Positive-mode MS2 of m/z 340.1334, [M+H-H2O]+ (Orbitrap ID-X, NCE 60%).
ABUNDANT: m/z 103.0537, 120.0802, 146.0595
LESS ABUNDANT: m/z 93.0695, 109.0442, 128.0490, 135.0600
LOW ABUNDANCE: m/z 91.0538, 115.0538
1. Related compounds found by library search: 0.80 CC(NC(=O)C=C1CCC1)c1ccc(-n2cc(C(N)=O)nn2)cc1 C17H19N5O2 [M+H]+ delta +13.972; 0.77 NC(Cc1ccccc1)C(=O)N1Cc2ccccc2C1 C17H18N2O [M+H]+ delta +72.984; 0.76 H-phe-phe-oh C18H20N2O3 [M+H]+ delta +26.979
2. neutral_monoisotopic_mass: 357.1376
3. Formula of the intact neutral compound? C20H20FNO4
4. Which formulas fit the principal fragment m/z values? 146.0595 C9H8NO+, 135.0600 C9H8F+, 128.0490 C9H6N+, 120.0802 C8H10N+, 109.0442 C7H6F+, 103.0537 C8H7+, 93.0695 C7H9+, 91.0538 C7H7+
5. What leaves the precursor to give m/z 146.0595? C11H11FO2
6. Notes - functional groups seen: amide, imide, alcohol, carbamate, benzene ring, aryl fluoride
7. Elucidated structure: C1OC(=O)N(C(=O)CCCC(O)c2ccc(F)cc2)C1c1ccccc1
